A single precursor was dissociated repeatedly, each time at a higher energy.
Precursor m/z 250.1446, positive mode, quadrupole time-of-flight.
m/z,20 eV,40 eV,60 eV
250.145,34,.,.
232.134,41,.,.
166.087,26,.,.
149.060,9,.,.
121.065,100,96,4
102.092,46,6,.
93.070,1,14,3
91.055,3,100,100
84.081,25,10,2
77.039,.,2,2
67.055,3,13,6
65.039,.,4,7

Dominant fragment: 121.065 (C8H9O+) at low energy, 91.055 (C7H7+) at high energy.
Question: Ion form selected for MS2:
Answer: [M+H]+
Question: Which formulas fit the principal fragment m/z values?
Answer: 232.134 C14H18NO2+, 166.087 C9H12NO2+, 121.065 C8H9O+, 102.092 C5H12NO+, 93.070 C7H9+, 91.055 C7H7+, 84.081 C5H10N+, 67.055 C5H7+
Question: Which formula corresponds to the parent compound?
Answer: C14H19NO3
Question: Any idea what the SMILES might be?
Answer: COc1ccccc1CC(=O)NC1CCC(O)C1
